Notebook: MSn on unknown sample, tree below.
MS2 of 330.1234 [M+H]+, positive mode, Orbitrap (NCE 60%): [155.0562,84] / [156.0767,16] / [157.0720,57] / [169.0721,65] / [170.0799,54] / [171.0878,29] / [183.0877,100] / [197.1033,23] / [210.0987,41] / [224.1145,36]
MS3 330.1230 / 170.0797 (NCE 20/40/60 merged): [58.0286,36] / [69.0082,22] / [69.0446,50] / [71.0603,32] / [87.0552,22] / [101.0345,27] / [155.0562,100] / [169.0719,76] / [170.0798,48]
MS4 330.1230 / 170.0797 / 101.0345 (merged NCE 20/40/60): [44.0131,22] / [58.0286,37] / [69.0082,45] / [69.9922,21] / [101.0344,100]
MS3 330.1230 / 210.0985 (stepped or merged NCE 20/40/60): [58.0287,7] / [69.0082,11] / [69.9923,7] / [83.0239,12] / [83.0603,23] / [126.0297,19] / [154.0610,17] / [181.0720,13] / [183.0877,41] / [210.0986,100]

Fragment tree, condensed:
C12H20N5O4S+, minus C6H10NO2S gives C6H10N4O2+
C12H20N5O4S+, minus C4H8O2S gives C8H12N5O2+
Question: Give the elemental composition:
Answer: C12H19N5O4S
Question: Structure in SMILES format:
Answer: COc1nc(OC)nc(N2CCN(S(=O)(=O)C3CC3)CC2)n1
